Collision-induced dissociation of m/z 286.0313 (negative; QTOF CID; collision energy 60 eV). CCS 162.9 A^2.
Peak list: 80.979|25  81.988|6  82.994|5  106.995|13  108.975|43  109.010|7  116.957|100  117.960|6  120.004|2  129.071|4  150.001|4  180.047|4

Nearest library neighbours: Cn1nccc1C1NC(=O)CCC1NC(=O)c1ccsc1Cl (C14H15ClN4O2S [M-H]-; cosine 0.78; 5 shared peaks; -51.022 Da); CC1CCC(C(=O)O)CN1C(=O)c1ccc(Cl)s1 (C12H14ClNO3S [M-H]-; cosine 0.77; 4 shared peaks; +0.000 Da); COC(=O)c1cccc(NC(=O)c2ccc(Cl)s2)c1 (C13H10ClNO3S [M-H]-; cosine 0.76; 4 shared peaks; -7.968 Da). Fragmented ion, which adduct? [M-H]-. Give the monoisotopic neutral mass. 287.0383. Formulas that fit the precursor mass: C12H14ClNO3S (+1.0 ppm), C13H6F5NO (+5.6 ppm), C10H11ClFN5S (-7.6 ppm); 46 CHNOPSFCl formulas within 10 ppm. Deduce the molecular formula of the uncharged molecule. C12H14ClNO3S. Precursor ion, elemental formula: C12H13ClNO3S-. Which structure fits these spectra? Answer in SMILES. CC1CCC(C(=O)O)N(C(=O)c2sccc2Cl)C1.
